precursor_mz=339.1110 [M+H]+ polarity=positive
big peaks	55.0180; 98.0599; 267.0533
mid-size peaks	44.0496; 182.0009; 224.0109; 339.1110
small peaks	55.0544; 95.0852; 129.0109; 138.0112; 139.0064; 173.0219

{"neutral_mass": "338.1033", "candidate_formulas": "C8H21Cl2FN6O3 (+0.3 ppm), C9H18F4N4O3S (+0.4 ppm), C16H19ClN2O4 (+1.1 ppm), C14H18N4O4S (-3.4 ppm), C12H12F2N8O2 (-4.2 ppm); 41 CHNOPSFCl formulas within 5 ppm", "formula": "C16H19ClN2O4", "precursor_ion": "C16H20ClN2O4+", "fragments": "267.0533 C12H12ClN2O3+, 98.0599 C5H8NO+, 55.0180 C3H3O+", "smiles": "CC1(C)COCCN1C(=O)CCn1c(=O)oc2cc(Cl)ccc21", "instrument": "Orbitrap ID-X", "collision_energy": "NCE 15/20/60 merged"}
